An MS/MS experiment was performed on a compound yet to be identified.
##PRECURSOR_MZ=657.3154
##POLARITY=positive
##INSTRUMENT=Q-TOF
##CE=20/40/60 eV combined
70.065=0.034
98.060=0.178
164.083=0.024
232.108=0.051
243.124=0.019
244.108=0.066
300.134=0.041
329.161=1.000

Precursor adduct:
[2M+H]+
Which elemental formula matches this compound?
C17H20N4O3
Compound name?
N-{4-[(5-cyclopropyl-1,2,4-oxadiazol-3-yl)methoxy]phenyl}pyrrolidine-3-carboxamide
Resolved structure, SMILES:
O=C(Nc1ccc(OCc2noc(C3CC3)n2)cc1)C1CCNC1
